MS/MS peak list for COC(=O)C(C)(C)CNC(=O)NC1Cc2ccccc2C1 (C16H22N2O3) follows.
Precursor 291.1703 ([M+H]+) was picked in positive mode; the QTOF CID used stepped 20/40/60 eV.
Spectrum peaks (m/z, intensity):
MAJOR, 30-100% at m/z 100.0763 [C5H10NO+], 132.1025 [C6H14NO2+].
MODERATE, 5-30% at m/z 72.0815 [C4H10N+], 91.0551 [C7H7+], 115.0547 [C9H7+], 117.0704 [C9H9+], 259.1449 [C15H19N2O2+].
MINOR, 0-5% at m/z 134.0970 [C9H12N+], 143.0821 [C6H11N2O2+], 231.1498 [C14H19N2O+], 291.1710 [C16H23N2O3+].
